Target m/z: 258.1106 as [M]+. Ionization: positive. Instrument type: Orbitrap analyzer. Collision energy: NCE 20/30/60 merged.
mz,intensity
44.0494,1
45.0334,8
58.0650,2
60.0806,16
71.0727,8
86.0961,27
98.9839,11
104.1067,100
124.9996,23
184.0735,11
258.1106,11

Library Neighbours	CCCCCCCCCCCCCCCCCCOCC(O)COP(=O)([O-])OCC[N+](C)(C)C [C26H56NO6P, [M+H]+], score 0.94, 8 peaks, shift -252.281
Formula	C8H21NO6P+
Fragments	124.9996 C2H6O4P+; 104.1067 C5H14NO+; 86.0961 C5H12N+
Diagnostic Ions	184.0735 = phosphocholine head group; 104.1067 = choline; 60.0806 = protonated trimethylamine
Class	Glycerophospholipids / Glycerophosphocholines
Np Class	Fatty acids / Glycerophospholipids
Name	Choline Alfoscerate
Smiles	C[N+](C)(C)CCOP(=O)(O)OCC(O)CO
Reported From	Homo sapiens, Caenorhabditis elegans
